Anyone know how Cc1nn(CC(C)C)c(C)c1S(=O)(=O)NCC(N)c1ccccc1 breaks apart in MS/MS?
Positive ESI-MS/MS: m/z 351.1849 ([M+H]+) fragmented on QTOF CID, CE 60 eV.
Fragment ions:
ProductMz	abundance	assignment
91.055	0.287	C7H7+
95.061	0.175	C5H7N2+
97.077	0.187	C5H9N2+
109.077	0.226	C6H9N2+
118.066	0.306	C8H8N+
119.073	0.168	C8H9N+
151.124	0.144	C9H15N2+
159.023	1.000
